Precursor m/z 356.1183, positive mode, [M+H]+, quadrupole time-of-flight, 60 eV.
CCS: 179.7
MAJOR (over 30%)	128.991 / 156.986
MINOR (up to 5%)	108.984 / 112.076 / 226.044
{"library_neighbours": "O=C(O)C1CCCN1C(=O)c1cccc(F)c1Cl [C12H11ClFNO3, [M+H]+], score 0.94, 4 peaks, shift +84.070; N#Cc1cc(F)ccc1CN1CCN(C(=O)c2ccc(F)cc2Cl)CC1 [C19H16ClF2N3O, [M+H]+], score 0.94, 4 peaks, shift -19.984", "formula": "C16H19ClFN3O3", "groups": "amide, tertiary amine, benzene ring, piperazine, aryl fluoride, aryl chloride", "smiles": "C(=O)(c1cccc(F)c1Cl)N1CCN(C2(C(N)=O)CCOC2)CC1"}
